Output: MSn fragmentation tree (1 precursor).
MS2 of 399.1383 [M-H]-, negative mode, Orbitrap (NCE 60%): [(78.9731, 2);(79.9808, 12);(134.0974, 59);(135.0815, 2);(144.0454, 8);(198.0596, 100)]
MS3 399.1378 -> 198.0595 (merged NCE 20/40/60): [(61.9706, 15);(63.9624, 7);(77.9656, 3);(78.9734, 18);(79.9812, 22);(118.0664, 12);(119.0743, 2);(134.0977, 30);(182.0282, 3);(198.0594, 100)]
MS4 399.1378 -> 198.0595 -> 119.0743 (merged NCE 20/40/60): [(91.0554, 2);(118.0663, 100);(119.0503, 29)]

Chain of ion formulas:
C21H23N2O4S- -(C12H11NO2)-> C9H12NO2S- -(CH3O2S)-> C8H9N-
{"formula": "C21H24N2O4S", "smiles": "c1cccc2c1CC(CCC(=O)NS(=O)(=O)c1cccc(C(C)C)c1)C(=O)N2"}
